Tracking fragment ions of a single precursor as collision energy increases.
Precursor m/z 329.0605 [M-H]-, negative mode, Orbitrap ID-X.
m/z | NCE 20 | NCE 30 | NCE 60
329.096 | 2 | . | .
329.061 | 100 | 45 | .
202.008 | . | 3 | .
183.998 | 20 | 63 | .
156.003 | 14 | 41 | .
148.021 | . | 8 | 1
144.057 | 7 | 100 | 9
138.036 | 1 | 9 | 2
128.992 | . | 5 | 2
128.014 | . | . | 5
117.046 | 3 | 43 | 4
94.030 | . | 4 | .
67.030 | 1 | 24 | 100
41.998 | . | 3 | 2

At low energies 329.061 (C16H11ClFN4O-) dominates the spectrum; 67.030 (C3H3N2-) does so at high energies.
FRAGMENTS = 183.998 C8H4ClFNO-, 156.003 C7H4ClFN-, 144.057 C8H6N3-, 117.046 C7H5N2-, 67.030 C3H3N2-
FORMULA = C16H12ClFN4O
SMILES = n1(-c2ccc(C(=O)NCc3ccc(F)c(Cl)c3)cn2)cccn1
